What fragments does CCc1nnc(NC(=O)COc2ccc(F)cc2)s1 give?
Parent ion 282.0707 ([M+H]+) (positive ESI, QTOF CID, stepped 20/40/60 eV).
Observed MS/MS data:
[70.0525, 13]
[73.0107, 10]
[95.0294, 26] "C6H4F+"
[97.0452, 7] "C6H6F+"
[113.0172, 20] "C4H5N2S+"
[125.0403, 8] "C7H6FO+"
[129.0361, 100]
[142.0440, 35]
[171.0468, 59]
[282.0714, 93] "C12H13FN3O2S+"
CCS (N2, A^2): 164.6
